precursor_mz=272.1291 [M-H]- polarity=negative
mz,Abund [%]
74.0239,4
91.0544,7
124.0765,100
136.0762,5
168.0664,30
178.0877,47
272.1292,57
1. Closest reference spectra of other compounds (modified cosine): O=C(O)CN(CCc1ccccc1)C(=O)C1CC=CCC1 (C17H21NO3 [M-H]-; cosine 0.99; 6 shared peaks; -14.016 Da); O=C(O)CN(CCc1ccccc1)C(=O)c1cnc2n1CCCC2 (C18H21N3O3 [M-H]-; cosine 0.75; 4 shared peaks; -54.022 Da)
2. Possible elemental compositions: C16H19NO3 (-0.4 ppm), C11H22F3NOS (-3.8 ppm), C12H15N7O (+9.4 ppm); 15 CHNOPSFCl formulas within 10 ppm
3. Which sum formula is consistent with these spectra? C16H19NO3
4. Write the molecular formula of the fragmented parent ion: C16H18NO3-
5. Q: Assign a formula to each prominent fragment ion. 178.0877 C10H12NO2-; 168.0664 C8H10NO3-; 136.0762 C8H10NO-; 124.0765 C7H10NO-; 91.0544 C7H7-; 74.0239 C2H4NO2-
6. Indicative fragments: 74.0239 = glycinate
7. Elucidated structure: OC(=O)CN(CCc1ccccc1)C(=O)C1CC=CC1
8. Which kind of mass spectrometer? Bruker timsTOF Pro 2
9. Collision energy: 20 eV
10. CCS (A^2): 181.4
